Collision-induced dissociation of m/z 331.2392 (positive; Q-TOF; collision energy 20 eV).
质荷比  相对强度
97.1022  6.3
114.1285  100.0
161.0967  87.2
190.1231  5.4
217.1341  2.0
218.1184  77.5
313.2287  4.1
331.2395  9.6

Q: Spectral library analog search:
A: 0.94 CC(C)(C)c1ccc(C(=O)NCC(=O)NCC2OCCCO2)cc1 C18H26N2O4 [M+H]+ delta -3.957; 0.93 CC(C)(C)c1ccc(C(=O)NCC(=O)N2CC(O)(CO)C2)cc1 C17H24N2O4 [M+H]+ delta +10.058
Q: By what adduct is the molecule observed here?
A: [M+H]+
Q: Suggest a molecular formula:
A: C20H30N2O2
Q: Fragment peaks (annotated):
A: 218.1184 C13H16NO2+, 190.1231 C12H16NO+, 161.0967 C11H13O+, 114.1285 C7H16N+, 97.1022 C7H13+
Q: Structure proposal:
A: C(NC(=O)c1ccc(C(C)(C)C)cc1)C(=O)NC1CCC(C)CC1
